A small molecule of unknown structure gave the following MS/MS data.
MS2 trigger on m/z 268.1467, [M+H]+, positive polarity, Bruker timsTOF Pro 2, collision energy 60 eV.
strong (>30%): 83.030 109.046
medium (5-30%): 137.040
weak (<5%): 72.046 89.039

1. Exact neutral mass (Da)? 267.1383
2. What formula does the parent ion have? C13H19FN3O2+
3. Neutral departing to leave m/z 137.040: C5H13N3O
4. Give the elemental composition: C13H18FN3O2
5. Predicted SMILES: Cc1cc(F)ccc1C(=O)NCCNC(=O)N(C)C
